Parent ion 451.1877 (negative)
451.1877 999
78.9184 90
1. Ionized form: [M+Cl]-
2. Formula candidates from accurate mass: C16H35F2N4O2PS (-0.8 ppm), C18H33FN6S2 (-2.2 ppm), C16H33FN2O9 (+3.1 ppm), C22H34F2O3S (-3.3 ppm), C24H32O6 (-3.8 ppm); 50 CHNOPSFCl formulas within 5 ppm
3. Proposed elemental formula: C24H32O6
4. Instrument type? Orbitrap ID-X
5. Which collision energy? merged NCE 20/30/60
